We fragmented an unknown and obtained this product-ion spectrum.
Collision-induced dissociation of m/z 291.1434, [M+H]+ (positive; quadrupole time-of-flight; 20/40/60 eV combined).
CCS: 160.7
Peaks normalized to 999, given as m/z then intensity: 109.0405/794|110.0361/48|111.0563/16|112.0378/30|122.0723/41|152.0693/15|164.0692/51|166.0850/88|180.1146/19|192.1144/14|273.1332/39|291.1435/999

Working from [M+H]+: M = 291.1434 - 1.0073 = 290.1361 Da.
Got 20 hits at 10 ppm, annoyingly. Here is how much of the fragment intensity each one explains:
C12H17F3N4O +2.3 ppm, 100%
C8H19N8O2P -2.5 ppm, 96%
C10H14N10O +3.2 ppm, 100%
C14H18N4O3 -6.1 ppm, 100%
C9H18N6O5 +7.8 ppm, 99%
No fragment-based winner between C12H17F3N4O and C10H14N10O; C12H17F3N4O is assigned (+2.3 ppm, RDBE 5).
Fragment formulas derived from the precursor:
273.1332 C12H16F3N4+, loss of water (H2O)
166.0850 C7H11F3N+, loss of C5H7N3O
164.0692 C7H9F3N+, loss of C5H9N3O
110.0361 C4H4N3O+, loss of C8H14F3N
109.0405 C5H5N2O+, loss of C7H13F3N2
The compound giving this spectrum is 1-methyl-N-{[1-(2,2,2-trifluoroethyl)pyrrolidin-3-yl]methyl}-1H-pyrazole-5-carboxamide, C12H17F3N4O, SMILES Cn1nccc1C(=O)NCC1CCN(CC(F)(F)F)C1.
